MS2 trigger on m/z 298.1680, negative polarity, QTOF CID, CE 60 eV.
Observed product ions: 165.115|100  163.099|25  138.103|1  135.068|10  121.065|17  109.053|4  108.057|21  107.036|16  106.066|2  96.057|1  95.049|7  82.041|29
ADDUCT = [M-H]-
NEUTRAL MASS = 299.1746
PRECURSOR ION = C16H20N5O-
FRAGMENTS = 165.115 C8H13N4-, 163.099 C8H11N4-, 82.041 C3H4N3-
FORMULA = C16H21N5O
RDBE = 9
GROUPS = amide, piperidine
SMILES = O=C(c1cc[nH]c1C1CC1)N1CCCCC1c1n[nH]c(C)n1
